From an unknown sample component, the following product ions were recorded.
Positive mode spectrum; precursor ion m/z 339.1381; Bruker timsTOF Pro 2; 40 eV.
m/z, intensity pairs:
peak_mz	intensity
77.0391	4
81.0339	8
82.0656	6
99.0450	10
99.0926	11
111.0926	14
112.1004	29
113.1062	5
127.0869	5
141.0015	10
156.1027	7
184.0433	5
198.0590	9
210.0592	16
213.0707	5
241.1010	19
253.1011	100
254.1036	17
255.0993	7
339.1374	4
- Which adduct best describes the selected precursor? [M+H]+
- Deduce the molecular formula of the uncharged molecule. C16H22N2O4S
- Annotated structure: O=C(O)C1(CN2CCCN(S(=O)(=O)c3ccccc3)CC2)CC1
